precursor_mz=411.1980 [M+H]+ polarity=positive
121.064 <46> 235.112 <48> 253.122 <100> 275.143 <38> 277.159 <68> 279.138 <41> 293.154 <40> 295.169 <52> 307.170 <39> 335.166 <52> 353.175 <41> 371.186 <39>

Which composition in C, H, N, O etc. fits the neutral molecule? C22H28F2O5. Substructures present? ketone; alcohol; steroid-type tetracycle. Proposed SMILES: CC1CC2C3CC(F)C4=CC(=O)C=CC4(C)C3(F)C(O)CC2(C)C1(O)C(=O)CO. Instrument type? Orbitrap ID-X. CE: NCE 15.
